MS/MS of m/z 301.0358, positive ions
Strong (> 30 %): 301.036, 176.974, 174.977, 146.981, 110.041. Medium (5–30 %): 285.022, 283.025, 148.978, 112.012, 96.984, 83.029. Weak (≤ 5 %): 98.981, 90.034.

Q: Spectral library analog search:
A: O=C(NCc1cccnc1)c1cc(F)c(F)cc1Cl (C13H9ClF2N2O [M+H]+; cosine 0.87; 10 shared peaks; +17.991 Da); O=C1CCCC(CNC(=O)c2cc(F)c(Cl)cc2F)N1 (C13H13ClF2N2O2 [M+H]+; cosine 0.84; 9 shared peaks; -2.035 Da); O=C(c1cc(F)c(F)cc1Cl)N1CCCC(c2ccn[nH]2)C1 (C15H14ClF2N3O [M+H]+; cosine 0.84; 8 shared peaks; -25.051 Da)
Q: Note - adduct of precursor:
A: [M+H]+
Q: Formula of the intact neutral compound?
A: C13H8ClF3N2O
Q: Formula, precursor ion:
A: C13H9ClF3N2O+
Q: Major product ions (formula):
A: 283.025 C13H7ClF3N2+, 174.977 C7H2ClF2O+, 110.041 C6H5FN+
Q: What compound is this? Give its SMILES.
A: c1ccc(F)c(CNC(=O)c2ccc(F)c(Cl)c2F)n1
Q: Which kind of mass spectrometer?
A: Bruker timsTOF Pro 2
Q: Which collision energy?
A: stepped 20/40/60 eV
Q: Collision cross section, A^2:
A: 160.2
